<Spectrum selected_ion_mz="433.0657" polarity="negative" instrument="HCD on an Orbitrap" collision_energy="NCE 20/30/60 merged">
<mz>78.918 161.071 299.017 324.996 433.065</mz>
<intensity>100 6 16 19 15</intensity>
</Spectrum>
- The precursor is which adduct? [M-H]-
- Mass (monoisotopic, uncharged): 434.0742
- Identify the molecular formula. C22H19BrN4O
- The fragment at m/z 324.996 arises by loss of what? C6H8N2
- Which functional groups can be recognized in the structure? amide, benzene ring, pyridine, imidazole, aryl bromide
- Candidate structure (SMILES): O=C(CCc1c(-c2ccc(Br)cc2)nc2ccccn12)NCc1cccnc1
- Molecule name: 3-[2-(4-BROMOPHENYL)IMIDAZO[1,2-A]PYRIDIN-3-YL]-N-[(PYRIDIN-3-YL)METHYL]PROPANAMIDE
